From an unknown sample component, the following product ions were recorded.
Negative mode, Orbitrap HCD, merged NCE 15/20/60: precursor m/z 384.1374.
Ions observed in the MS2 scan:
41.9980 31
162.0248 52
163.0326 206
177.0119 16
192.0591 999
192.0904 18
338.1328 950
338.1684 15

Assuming [M+HCOO]-, subtracting the adduct gives 384.1374 - 44.9982 = 339.1392 Da for the neutral.
28 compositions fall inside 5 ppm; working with C19H21N3OS (-3.9 ppm; RDBE 11).
So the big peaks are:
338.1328 C19H20N3OS-, loss of formic acid from the adduct (CH2O2)
192.0591 C9H10N3S-, loss of C11H12O3
163.0326 C8H7N2S-, loss of C12H15NO3
162.0248 C8H6N2S-, loss of C12H16NO3
41.9980 CNO-, loss of C19H22N2O2S; cyanate
Putative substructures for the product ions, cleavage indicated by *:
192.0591 *NCCc1ncc(-c2cccs2)[nH]1
163.0326 *Cc1ncc(-c2cccs2)[nH]1
162.0248 *Cc1ncc(-c2cccs2)[nH]1
Candidate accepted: CCC(C(=O)NCCc1ncc(-c2cccs2)[nH]1)c1ccccc1, C19H21N3OS.
